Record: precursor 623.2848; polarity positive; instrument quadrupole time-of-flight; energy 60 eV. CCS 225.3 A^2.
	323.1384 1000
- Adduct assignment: [2M+Na]+
- Which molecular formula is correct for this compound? C17H20N2O3
